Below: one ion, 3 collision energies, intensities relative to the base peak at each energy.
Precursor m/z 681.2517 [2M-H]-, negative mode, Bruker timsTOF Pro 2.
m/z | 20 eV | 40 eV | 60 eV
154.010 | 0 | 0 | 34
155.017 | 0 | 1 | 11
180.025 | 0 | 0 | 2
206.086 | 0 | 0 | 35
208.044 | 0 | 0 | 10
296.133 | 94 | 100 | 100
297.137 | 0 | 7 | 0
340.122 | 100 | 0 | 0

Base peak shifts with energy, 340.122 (C16H22NO5S-) first, then 296.133 (C15H22NO3S-) at the top of the ramp.
1. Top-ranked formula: C16H23NO5S
2. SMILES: CCC(C)(C)OC1CN(S(=O)(=O)c2cccc(CC(=O)O)c2)C1
